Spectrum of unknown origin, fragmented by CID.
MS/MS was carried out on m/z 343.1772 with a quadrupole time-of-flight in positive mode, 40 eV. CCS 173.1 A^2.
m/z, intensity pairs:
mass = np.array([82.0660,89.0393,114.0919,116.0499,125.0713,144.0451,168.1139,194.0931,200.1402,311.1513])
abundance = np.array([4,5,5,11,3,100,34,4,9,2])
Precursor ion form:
[M+H]+
Monoisotopic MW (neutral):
342.1692
What's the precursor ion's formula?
C18H23N4O3+
What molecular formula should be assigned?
C18H22N4O3
What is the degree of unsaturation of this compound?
10
Notes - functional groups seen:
amide; methoxy; urea; benzene ring; indole; piperidine
Give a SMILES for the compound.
COCCN1C(=O)NC2CN(C(=O)c3cc4ccccc4[nH]3)CCC21
